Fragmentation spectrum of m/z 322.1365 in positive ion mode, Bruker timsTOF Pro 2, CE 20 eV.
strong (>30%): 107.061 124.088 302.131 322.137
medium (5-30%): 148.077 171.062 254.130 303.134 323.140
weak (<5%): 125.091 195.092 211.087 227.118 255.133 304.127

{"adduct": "[M+H]+", "candidate_formulas": "C16H17F2N3O2 (+1.1 ppm), C11H17F6N3O (+5.1 ppm), C9H20N7O4P (-6.9 ppm); 42 CHNOPSFCl formulas within 10 ppm", "formula": "C16H17F2N3O2", "fragments": "302.131 C16H17FN3O2+, 171.062 C9H9F2O+", "smiles": "CC(NC(=O)CCc1cccc(OC(F)F)c1)c1cnccn1"}
